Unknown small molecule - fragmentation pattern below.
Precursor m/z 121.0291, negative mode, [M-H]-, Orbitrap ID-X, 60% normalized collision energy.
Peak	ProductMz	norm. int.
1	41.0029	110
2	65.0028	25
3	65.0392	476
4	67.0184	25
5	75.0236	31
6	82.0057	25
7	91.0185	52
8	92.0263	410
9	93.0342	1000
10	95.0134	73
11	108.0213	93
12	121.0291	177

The [M-H]- assignment implies a neutral mass of 121.0291 + 1.0073 = 122.0364 Da.
Considering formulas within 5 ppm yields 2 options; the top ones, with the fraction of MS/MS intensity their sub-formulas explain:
C7H6O2 -3.3 ppm, 100%
C2H7ClN4 +3.7 ppm, 7%
m/z 93.0342 fits C6H5O- from C7H6O2 but has no sub-formula in C2H7ClN4.
With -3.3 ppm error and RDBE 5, C7H6O2 fits the fragments better than the alternatives.
Interpretation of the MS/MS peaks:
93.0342 C6H5O-, loss of carbon monoxide (CO)
92.0263 C6H4O-, loss of CHO
91.0185 C6H3O-, loss of formaldehyde (CH2O)
75.0236 C6H3-, loss of CH2O2
65.0392 C5H5-, loss of C2O2
Suggested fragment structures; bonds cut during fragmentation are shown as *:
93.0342 *c1cccc(O)c1
92.0263 *c1cccc(O)c1
91.0185 *c1cccc(O)c1
75.0236 *c1cccc(*)c1
On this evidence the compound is 3-hydroxybenzaldehyde (C7H6O2), SMILES O=Cc1cccc(O)c1.
